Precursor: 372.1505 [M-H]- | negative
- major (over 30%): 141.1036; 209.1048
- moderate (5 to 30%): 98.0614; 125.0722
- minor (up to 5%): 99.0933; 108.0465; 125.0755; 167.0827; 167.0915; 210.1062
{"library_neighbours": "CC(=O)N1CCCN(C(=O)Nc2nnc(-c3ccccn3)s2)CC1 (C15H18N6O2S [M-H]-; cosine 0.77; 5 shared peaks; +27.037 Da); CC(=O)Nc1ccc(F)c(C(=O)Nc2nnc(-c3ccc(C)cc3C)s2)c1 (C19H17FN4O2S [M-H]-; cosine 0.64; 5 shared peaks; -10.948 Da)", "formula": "C18H23N5O2S", "fragments": "141.1036 C7H13N2O-; 125.0722 C6H9N2O-; 98.0614 C5H8NO-", "rdbe": "10", "smiles": "CC(=O)N1CCN(C(=O)Nc2nnc(-c3cc(C)cc(C)c3)s2)C(C)C1", "instrument": "Bruker timsTOF Pro 2", "collision_energy": "60 eV", "ccs": "204.0"}
